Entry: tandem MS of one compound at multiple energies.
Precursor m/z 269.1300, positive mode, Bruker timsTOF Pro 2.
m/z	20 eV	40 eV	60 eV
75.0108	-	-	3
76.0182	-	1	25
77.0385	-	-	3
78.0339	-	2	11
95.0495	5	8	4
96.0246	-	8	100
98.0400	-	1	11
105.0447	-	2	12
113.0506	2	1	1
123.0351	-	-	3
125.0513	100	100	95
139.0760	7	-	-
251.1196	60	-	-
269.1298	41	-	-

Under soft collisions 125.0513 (C6H6FN2+) leads; under hard collisions 96.0246 (C5H3FN+) leads.
{"adduct": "[M+H]+", "fragments": "251.1196 C13H16FN2O2+, 125.0513 C6H6FN2+, 105.0447 C6H5N2+, 98.0400 C5H5FN+, 96.0246 C5H3FN+, 78.0339 C5H4N+, 76.0182 C5H2N+", "formula": "C13H17FN2O3", "smiles": "O=C(O)C(CNc1ncccc1F)C1CCOCC1", "name": "3-[(3-fluoropyridin-2-yl)amino]-2-(oxan-4-yl)propanoic acid"}
